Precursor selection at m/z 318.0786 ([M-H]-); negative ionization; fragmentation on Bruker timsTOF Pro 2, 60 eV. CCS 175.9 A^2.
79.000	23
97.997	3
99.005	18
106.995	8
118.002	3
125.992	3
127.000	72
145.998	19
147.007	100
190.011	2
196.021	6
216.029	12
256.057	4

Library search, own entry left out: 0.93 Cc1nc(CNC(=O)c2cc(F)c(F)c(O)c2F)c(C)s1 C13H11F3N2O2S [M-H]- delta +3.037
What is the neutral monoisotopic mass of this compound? 319.0854
Which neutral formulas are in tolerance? C14H16F3NO2S (+1.5 ppm), C16H17NO4S (-6.1 ppm), C10H19ClFNO7 (+7.7 ppm); 67 CHNOPSFCl formulas within 10 ppm
Molecular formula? C14H16F3NO2S
Can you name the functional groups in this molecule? amide; phenol; thioether; benzene ring; aryl fluoride
Structure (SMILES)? CCSC1CCC(NC(=O)c2cc(F)c(F)c(O)c2F)C1
Can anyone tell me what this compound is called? N-[3-(ethylsulfanyl)cyclopentyl]-2,4,5-trifluoro-3-hydroxybenzamide
